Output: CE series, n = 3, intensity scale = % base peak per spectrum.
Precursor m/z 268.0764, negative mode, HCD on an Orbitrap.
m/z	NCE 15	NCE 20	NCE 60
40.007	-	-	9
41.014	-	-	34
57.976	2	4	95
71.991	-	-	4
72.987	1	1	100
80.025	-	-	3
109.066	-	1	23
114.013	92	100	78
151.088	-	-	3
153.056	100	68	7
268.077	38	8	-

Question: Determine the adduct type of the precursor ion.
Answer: [M-H]-
Question: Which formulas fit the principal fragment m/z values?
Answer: 153.056 C8H9O3-, 114.013 C3H4N3S-, 109.066 C7H9O-
Question: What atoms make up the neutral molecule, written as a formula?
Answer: C11H15N3O3S
Question: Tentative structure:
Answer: s1c(C)nnc1NC(=O)C1CCCCC1C(=O)O
